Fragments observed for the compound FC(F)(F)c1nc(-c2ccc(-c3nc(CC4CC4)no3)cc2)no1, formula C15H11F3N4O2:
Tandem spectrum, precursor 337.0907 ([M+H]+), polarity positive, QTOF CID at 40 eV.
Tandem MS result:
68.996:11 90.034:31 116.038:28 118.029:7 144.032:55 158.021:7 163.030:20 165.027:17 185.032:8 193.022:17 213.028:21 241.023:100
